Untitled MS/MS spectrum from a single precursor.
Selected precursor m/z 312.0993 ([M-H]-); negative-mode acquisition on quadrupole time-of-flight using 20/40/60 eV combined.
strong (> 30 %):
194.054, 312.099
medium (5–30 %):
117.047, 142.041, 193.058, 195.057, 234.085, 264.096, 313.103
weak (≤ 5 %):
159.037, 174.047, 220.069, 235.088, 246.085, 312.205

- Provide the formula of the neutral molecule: C14H17F2N3OS
- Resolved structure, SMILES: CSC(CO)C(C)Nc1nc(C(F)F)nc2ccccc12
- Identify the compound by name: 3-{[2-(difluoromethyl)quinazolin-4-yl]amino}-2-(methylsulfanyl)butan-1-ol
